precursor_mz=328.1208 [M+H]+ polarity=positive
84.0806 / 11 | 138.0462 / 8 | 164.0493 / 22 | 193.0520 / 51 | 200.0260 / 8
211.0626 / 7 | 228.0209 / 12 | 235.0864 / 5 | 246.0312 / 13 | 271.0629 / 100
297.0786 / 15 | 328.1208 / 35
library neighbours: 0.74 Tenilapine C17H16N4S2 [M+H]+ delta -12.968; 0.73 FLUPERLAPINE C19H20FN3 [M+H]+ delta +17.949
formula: C18H18ClN3O
precursor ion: C18H19ClN3O+
smiles: CN1CCN(C2=Nc3ccccc3Oc3ccc(Cl)cc32)CC1
name: loxapine
instrument: Orbitrap ID-X, MSn scans merged into one pseudo-MS2
collision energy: stepped or merged NCE 20/30/40/45/60
